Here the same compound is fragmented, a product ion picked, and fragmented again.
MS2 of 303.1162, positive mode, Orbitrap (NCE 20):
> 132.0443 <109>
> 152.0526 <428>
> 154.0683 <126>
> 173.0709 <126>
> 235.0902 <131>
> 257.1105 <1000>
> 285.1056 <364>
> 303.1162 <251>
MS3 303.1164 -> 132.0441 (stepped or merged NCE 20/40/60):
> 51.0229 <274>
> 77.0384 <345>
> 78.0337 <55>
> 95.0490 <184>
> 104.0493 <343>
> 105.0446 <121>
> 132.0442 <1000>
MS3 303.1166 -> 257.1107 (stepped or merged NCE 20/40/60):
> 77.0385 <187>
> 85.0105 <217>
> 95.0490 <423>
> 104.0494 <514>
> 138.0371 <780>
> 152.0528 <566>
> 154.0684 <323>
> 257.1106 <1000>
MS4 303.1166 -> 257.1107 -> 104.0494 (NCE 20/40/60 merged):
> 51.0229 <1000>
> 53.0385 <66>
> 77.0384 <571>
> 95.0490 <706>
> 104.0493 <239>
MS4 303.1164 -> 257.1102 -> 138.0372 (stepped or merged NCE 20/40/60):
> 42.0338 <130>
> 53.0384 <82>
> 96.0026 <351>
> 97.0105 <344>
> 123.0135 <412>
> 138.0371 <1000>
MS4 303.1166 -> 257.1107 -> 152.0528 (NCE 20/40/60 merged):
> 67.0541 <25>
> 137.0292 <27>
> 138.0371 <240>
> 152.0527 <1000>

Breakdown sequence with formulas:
C16H19N2O2S+ -(C8H13NOS)-> C8H6NO+
C16H19N2O2S+ -(CH2O2)-> C15H17N2S+ -(C8H11NS)-> C7H6N+
C16H19N2O2S+ -(CH2O2)-> C15H17N2S+ -(C8H9N)-> C7H8NS+
C16H19N2O2S+ -(CH2O2)-> C15H17N2S+ -(C7H7N)-> C8H10NS+
adduct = [M+H]+
formula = C16H18N2O2S
smiles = CCc1ccc(C(C)=NNC(=O)C(O)c2ccccc2)s1
name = N'-[1-(5-ethyl-2-thienyl)ethylidene]-2-hydroxy-2-phenylacetohydrazide
